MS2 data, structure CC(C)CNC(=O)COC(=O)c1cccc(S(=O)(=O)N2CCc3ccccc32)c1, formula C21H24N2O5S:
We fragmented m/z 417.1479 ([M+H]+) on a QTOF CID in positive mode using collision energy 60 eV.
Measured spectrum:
| m/z | rel. int. | ion |
|---|---|---|
| 76.0305 | 14 | C6H4+ |
| 77.0384 | 18 | C6H5+ |
| 104.0258 | 40 | C7H4O+ |
| 105.0334 | 38 | C7H5O+ |
| 118.0653 | 95 | C8H8N+ |
| 119.0730 | 100 | C8H9N+ |
| 168.9964 | 16 | C7H5O3S+ |
| 194.0964 | 13 |  |
Collision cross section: 205.3
